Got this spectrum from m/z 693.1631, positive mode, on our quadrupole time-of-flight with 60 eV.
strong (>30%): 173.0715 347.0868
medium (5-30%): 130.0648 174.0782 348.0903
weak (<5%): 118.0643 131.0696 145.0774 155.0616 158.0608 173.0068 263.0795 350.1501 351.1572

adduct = [2M+H]+
formula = C17H15FN2O3S
rdbe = 11
groups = sulfonamide, benzene ring, pyridine, aryl fluoride
smiles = c1ccc2c(CNS(=O)(=O)c3cc(C)ccc3F)cc(=O)[nH]c2c1
